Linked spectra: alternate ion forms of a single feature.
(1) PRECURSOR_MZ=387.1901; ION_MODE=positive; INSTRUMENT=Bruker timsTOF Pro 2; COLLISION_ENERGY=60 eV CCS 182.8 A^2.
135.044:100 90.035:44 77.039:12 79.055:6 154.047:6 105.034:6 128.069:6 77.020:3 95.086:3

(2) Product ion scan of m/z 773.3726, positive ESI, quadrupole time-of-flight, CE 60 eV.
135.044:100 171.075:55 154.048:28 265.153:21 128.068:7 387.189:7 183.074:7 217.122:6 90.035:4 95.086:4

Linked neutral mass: 386.1828 from 387.1901 as [M+H]+; 386.1827 from 773.3726 as [2M+H]+
{"formula": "C19H25F3N2O3", "fragments": "from the [M+H]+ precursor, 154.047 C5H7F3NO+; 135.044 C8H7O2+; 105.034 C7H5O+; 79.055 C6H7+; 77.039 C6H5+", "smiles": "C1CCCCC1(CNC(=O)N(C)CCC(F)(F)F)c1ccc2c(c1)OCO2"}
